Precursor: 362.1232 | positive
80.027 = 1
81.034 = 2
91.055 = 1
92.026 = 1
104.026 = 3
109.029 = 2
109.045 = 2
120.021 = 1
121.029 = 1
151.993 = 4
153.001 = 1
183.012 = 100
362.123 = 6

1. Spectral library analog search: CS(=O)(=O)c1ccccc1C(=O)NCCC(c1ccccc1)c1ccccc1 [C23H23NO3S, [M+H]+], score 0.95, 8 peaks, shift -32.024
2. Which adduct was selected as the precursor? [M+H]+
3. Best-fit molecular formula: C19H20FNO3S
4. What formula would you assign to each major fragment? 183.012 C8H7O3S+
5. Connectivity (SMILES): CS(=O)(=O)c1ccccc1C(=O)NC1CCC(c2cccc(F)c2)C1
6. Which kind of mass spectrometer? Bruker timsTOF Pro 2
7. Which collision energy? stepped 20/40/60 eV
8. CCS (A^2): 188.4
